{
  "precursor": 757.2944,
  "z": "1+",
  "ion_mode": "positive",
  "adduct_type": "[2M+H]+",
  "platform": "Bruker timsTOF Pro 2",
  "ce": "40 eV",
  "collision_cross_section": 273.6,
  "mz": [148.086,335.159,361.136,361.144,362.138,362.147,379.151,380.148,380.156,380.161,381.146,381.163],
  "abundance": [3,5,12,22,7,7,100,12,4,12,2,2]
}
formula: C19H18N6O3
smiles: O=C(O)c1cc(C(=O)N2CCN(c3ncccn3)CC2)n(-c2ccccc2)n1
